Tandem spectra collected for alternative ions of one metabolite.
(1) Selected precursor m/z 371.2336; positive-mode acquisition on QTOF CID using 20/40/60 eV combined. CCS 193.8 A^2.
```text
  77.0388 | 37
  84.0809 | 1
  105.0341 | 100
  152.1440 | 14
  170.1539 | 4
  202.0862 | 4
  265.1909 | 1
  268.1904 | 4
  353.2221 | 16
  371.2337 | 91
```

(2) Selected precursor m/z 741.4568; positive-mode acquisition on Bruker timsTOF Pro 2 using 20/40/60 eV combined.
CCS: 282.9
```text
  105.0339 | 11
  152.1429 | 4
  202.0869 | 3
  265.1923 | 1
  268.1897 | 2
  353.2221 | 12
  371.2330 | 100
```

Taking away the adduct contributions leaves 370.2263 from 371.2336 as [M+H]+; 370.2248 from 741.4568 as [2M+H]+.
formula: C22H30N2O3
fragments: from the [M+H]+ precursor, 353.2221 C22H29N2O2+; 202.0862 C12H12NO2+; 152.1440 C10H18N+; 105.0341 C7H5O+; 77.0388 C6H5+
smiles: O=C(c1ccccc1)N1CCC(C(=O)N2CCC(O)C(C3CCCC3)C2)C1
